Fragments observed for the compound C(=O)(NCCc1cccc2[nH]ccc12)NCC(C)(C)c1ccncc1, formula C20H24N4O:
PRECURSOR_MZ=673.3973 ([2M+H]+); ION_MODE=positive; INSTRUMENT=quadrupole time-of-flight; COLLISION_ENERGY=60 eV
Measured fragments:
ions = [(337.2027,100),(144.0820,87),(177.1039,78),(122.0965,77),(134.0964,55),(151.1256,39),(187.0866,25),(123.1043,7),(135.1044,6)]
CCS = 250.7
